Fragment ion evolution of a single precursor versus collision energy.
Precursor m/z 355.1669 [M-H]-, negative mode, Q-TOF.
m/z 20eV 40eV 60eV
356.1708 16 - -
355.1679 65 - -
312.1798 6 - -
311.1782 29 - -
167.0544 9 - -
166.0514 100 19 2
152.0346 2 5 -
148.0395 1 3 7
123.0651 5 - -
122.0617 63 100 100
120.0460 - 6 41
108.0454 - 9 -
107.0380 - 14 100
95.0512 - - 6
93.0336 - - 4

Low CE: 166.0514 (C8H8NO3-) most intense. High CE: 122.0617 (C7H8NO-) most intense.
Fragment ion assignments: 311.1782 C19H23N2O2-, 166.0514 C8H8NO3-, 122.0617 C7H8NO-, 120.0460 C7H6NO-, 107.0380 C6H5NO-. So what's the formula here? C20H24N2O4. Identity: {[2-(2,4,6-trimethylphenyl)ethyl]carbamoyl}methyl 6-methyl-2-oxo-1,2-dihydropyridine-3-carboxylate. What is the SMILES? Cc1cc(C)c(CCNC(=O)COC(=O)c2ccc(C)[nH]c2=O)c(C)c1.
